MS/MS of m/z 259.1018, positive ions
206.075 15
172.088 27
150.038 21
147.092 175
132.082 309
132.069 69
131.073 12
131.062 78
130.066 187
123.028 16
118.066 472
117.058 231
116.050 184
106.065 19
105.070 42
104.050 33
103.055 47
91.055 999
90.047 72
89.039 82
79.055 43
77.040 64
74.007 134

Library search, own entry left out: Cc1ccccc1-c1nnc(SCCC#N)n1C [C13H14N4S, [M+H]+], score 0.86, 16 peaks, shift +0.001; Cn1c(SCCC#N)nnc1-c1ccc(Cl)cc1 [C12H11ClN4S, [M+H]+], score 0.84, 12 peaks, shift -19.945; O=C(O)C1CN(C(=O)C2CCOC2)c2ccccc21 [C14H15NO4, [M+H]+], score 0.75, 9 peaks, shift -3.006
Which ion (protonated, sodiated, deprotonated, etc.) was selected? [M+H]+
Which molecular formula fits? C13H14N4S
Fragment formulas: 91.055 C7H7+, 90.047 C7H6+, 89.039 C7H5+, 79.055 C6H7+, 77.040 C6H5+
Diagnostic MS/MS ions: 77.040 = phenyl
How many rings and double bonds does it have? 9
Q: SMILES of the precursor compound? Cc1ccc(-c2nnc(SCCC#N)n2C)cc1
MS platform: Bruker timsTOF Pro 2
Collision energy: 60 eV
Collision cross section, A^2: 157.6
